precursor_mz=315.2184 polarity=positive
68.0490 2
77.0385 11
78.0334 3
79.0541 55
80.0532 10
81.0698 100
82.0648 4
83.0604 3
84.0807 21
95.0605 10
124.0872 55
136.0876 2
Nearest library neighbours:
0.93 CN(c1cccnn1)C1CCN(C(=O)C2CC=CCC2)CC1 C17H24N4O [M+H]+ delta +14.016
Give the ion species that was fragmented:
[M+H]+
Formulas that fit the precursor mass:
C18H26N4O (+1.5 ppm), C15H27FN4O2 (-2.2 ppm), C18H34S2 (+3.0 ppm), C16H31N2O2P (-3.8 ppm), C8H27FN10S (-4.3 ppm); 13 CHNOPSFCl formulas within 10 ppm
Formula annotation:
C18H26N4O
Identify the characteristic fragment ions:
84.0807 = tetrahydropyridinium (piperidine type)
Inferred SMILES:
Cc1ccc(N(C)C2CCN(C(=O)C3CC=CCC3)CC2)nn1
Instrument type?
Bruker timsTOF Pro 2
Energy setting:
60 eV
Collision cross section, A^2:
181.5
